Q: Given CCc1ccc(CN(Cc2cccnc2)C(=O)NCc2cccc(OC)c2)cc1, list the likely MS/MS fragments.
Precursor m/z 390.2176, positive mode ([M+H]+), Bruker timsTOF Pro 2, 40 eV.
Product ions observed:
large [>30%]: 94.066 [C6H8N+] 119.086 [C9H11+] 134.097 [C9H12N+]
medium [5-30%]: 91.055 [C7H7+] 92.051 [C6H6N+] 93.058 [C6H7N+] 107.061 [C6H7N2+] 121.068
small [<5%]: 117.070 [C9H9+] 135.055 [C7H7N2O+] 227.155 [C15H19N2+] 390.219 [C24H28N3O2+]
